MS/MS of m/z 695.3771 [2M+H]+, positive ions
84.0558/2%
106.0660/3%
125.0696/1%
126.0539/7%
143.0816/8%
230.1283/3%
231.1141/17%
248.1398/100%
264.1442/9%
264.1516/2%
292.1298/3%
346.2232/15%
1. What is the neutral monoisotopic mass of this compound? 347.1845
2. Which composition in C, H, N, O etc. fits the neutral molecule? C18H25N3O4
3. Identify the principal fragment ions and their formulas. 248.1398 C13H18N3O2+, 231.1141 C13H15N2O2+, 230.1283 C13H16N3O+, 143.0816 C6H11N2O2+, 126.0539 C6H8NO2+
4. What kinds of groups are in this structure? amide, lactam, carbamate, benzene ring
5. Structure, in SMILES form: CC(C)(C)OC(=O)NCCNC(=O)C1CC(=O)N(c2ccccc2)C1
6. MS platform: Bruker timsTOF Pro 2
7. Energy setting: 40 eV
8. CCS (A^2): 263.4
